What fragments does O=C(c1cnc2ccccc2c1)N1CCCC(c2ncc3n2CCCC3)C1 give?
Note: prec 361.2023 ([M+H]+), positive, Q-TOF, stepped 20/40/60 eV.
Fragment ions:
361.2033:100[C22H25N4O+] 204.1499:4[C12H18N3+] 189.1390:7[C12H17N2+] 156.0449:44[C10H6NO+] 149.1078:2[C9H13N2+] 128.0500:49[C9H6N+] 101.0393:5
Ion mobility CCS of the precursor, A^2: 192.6
